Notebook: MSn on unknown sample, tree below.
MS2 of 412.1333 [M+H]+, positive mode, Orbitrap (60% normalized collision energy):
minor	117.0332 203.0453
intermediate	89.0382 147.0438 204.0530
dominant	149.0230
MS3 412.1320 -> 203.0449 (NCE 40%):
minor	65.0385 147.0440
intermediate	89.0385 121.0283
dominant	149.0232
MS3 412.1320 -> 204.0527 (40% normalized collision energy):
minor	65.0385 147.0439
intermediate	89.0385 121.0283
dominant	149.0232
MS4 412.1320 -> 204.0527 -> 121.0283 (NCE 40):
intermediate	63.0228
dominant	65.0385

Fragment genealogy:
C21H22N3O4S+ -(C11H15NOS)-> C10H7N2O3+
C21H22N3O4S+ -(C11H14NOS)-> C10H8N2O3+ -(C3H3N2O)-> C7H5O2+
1. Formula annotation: C21H21N3O4S
2. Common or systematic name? N-[4-({[5-(2H-1,3-BENZODIOXOL-5-YL)-1,3,4-OXADIAZOL-2-YL]METHYL}SULFANYL)PHENYL]PENTANAMIDE
3. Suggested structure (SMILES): CCCCC(=O)Nc1ccc(SCc2nnc(-c3ccc4c(c3)OCO4)o2)cc1
